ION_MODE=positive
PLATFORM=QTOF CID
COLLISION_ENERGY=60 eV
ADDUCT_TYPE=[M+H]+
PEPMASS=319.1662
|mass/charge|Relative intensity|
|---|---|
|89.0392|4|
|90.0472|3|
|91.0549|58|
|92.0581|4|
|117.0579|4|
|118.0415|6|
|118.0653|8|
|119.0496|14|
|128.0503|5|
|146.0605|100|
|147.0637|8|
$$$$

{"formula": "C17H22N2O4", "smiles": "COCCC1COCCN1C(=O)CN1Cc2ccccc2C1=O"}
